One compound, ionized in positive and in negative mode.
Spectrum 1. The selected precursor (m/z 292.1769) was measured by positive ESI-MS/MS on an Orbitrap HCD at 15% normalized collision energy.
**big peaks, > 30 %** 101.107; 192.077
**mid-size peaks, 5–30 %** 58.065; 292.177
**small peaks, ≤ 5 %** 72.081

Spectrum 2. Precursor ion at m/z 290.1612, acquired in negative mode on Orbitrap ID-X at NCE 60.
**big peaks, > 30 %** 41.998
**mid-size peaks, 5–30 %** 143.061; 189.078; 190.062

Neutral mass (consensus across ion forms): 291.1696 from 292.1769 as [M+H]+; 291.1685 from 290.1612 as [M-H]-
MolecularFormula: C14H21N5O2
Which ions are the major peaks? from the [M-H]- precursor, 190.062 C9H8N3O2-; 189.078 C9H9N4O-; 41.998 CNO-
Which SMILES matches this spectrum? CN(C)C(=O)c1cc(NC(=O)N2CC(N(C)C)C2)ccn1
